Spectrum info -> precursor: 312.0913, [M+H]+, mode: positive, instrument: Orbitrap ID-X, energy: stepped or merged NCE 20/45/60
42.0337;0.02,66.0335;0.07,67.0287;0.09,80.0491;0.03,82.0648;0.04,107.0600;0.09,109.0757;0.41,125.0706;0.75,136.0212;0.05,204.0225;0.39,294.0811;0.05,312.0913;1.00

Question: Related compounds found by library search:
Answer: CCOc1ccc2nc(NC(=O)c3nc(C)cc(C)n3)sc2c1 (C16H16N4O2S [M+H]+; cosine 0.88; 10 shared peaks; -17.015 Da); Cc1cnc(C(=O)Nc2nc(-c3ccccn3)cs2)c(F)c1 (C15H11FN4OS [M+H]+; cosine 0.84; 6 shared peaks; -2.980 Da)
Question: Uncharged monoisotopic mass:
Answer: 311.0841
Question: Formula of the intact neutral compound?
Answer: C15H13N5OS
Question: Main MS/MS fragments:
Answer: 294.0811 C15H12N5S+, 204.0225 C9H6N3OS+, 109.0757 C6H9N2+, 107.0600 C6H7N2+
Question: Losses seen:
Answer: H2O (water) to 294.0811
Question: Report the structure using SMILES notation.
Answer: Cc1cc(C)nc(C(=O)Nc2nc(-c3ccccn3)cs2)n1
